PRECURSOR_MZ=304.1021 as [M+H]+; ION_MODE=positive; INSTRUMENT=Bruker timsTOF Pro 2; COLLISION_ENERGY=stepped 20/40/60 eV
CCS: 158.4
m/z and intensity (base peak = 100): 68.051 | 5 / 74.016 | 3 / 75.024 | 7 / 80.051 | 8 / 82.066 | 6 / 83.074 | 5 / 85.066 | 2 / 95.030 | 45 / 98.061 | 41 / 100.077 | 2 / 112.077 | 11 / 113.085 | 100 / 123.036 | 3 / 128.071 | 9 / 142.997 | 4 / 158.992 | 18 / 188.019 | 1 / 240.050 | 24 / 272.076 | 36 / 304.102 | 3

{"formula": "C13H18FNO4S", "smiles": "COCC1CC(OC)CN1S(=O)(=O)c1ccc(F)cc1"}
